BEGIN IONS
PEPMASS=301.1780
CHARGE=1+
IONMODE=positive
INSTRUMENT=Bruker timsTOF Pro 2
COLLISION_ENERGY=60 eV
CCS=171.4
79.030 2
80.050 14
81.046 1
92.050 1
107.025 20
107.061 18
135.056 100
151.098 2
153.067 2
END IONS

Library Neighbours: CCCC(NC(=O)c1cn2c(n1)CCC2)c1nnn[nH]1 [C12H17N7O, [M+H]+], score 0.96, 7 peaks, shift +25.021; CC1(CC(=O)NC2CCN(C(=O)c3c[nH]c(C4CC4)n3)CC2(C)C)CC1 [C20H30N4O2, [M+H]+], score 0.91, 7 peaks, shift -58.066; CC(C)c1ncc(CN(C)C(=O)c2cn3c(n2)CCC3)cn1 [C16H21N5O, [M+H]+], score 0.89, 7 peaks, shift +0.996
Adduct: [M+H]+
Formula: C15H20N6O
Fragments: 135.056 C7H7N2O+, 107.061 C6H7N2+, 107.025 C5H3N2O+
Groups: amide, imidazole, pyrimidine
Name: N-{[2-(dimethylamino)pyrimidin-4-yl]methyl}-N-methyl-5H,6H,7H-pyrrolo[1,2-a]imidazole-2-carboxamide
Smiles: c1(C(=O)N(C)Cc2ccnc(N(C)C)n2)cn2c(n1)CCC2
